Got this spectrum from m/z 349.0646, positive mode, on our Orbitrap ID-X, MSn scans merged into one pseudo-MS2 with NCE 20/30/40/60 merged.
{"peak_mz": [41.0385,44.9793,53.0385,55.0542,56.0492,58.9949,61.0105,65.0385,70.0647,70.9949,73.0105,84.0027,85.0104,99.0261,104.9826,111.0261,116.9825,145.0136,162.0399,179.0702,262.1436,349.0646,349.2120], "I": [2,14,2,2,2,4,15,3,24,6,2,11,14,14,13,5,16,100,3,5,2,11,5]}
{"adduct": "[M+H-H2O]+", "formula": "C14H17F3N2O2S2", "groups": "alcohol, urea, thioether, benzene ring, trifluoromethyl", "smiles": "O=C(NCC1(O)CSCCSC1)Nc1ccc(C(F)(F)F)cc1"}
